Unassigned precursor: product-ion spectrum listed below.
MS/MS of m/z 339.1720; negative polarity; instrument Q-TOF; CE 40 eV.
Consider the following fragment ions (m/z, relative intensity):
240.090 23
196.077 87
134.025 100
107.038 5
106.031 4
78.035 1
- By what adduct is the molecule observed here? [M-H]-
- Predicted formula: C20H24N2O3
- Which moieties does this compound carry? amide, benzene ring, pyridine
- Give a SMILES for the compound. O=C(CCc1cccnc1)Nc1ccc(OCC2CCOCC2)cc1
